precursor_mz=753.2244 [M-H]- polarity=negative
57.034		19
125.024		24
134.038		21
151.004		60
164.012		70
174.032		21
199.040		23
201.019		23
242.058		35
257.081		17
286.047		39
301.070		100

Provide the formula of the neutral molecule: C34H42O19
What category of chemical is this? Phenylpropanoids and polyketides > Flavonoids > Flavonoid glycosides
Please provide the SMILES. COc1cc(C2CC(=O)c3c(O)cc(OC4OC(COC(=O)CC(C)(O)CC(=O)O)C(O)C(O)C4OC4OC(C)C(O)C(O)C4O)cc3O2)ccc1O
Instrument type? Orbitrap ID-X
Which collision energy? NCE 20/30/60 merged
